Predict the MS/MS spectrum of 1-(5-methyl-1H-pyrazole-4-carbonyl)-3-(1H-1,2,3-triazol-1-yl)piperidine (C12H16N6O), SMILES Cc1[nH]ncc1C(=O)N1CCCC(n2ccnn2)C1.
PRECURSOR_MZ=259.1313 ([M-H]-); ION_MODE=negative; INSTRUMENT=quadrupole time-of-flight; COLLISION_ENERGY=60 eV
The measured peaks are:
65.999 / 5, 68.026 / 23, 80.039 / 35, 81.046 / 100, 106.041 / 27, 107.024 / 2, 107.064 / 3, 108.033 / 29, 109.040 / 15, 136.052 / 20
162.067 / 10, 190.099 / 13
CCS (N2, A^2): 162.5
